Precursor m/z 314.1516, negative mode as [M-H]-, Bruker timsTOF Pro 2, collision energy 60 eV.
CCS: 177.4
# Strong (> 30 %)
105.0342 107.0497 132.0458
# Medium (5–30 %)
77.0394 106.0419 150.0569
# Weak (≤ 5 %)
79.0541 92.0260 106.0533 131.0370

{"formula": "C17H21N3O3", "smiles": "Cc1ccc(O)c(C(=O)NCC2CCOC2c2ccnn2C)c1"}
